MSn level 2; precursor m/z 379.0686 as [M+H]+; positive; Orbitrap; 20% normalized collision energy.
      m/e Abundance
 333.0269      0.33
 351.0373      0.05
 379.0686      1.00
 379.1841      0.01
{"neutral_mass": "378.0620", "formula": "C16H15FN4O2S2", "neutral_losses": "C2H4 (ethylene) to 351.0373; C2H6O (ethanol) to 333.0269", "smiles": "CCOC(=O)c1sc2nc(SC)nc(Nc3ccc(F)cc3)c2c1N", "name": "ethyl 5-amino-4-(4-fluoroanilino)-2-(methylsulfanyl)thieno[2,3-d]pyrimidine-6-carboxylate"}
